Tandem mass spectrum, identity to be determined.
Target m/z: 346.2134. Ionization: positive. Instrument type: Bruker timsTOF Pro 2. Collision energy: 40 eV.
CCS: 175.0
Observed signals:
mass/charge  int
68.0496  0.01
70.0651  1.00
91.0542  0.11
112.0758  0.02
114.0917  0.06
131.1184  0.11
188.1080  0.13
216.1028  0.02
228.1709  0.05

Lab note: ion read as [M+H]+, so M = 346.2134 - 1.0073 = 345.2061 Da.
We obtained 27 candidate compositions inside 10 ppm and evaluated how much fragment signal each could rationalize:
C12H27N9OS +0.6 ppm, 91%
C19H27N3O3 +2.6 ppm, 100%
C17H24FN7 -4.6 ppm, 95%
C16H29ClFN5 -9.9 ppm, 96%
C16H29ClFN5 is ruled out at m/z 228.1709, a fragment that C19H27N3O3 explains as C11H22N3O2+.
best_formula=C19H27N3O3 ppm_error=+2.6 rdbe=8
Subformula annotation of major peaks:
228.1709 C11H22N3O2+, loss of C8H6O
188.1080 C12H14NO+, loss of C7H14N2O2
131.1184 C6H15N2O+, loss of C13H13NO2
114.0917 C6H12NO+, loss of C13H16N2O2
91.0542 C7H7+, loss of C12H21N3O3; benzyl/tropylium
70.0651 C4H8N+, loss of C15H20N2O3; pyrrolinium (proline/pyrrolidine immonium)
Here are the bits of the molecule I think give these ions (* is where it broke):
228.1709 *N1CCCC1C(=O)NCC1CN(C)CCO1
188.1080 *C1CCCN1C(=O)Cc1ccccc1
131.1184 *NCC1CN(C)CCO1
114.0917 *CC1CN(C)CCO1
Record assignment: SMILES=C(C(=O)N1CCCC1C(=O)NCC1CN(C)CCO1)c1ccccc1; formula=C19H27N3O3
Why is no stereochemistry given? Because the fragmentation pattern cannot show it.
